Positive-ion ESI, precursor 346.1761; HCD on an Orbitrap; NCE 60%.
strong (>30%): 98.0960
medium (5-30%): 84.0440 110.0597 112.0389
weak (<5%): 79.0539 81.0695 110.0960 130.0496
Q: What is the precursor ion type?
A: [M+H]+
Q: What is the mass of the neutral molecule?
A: 345.1689
Q: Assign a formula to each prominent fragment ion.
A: 112.0389 C5H6NO2+; 110.0597 C6H8NO+; 98.0960 C6H12N+; 84.0440 C4H6NO+; 81.0695 C6H9+
Q: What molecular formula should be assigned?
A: C18H23N3O4
Q: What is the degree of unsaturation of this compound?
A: 9
Q: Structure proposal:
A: N1(C(=O)CN2C(=O)CCC2=O)CCC(COc2ncccc2C)CC1
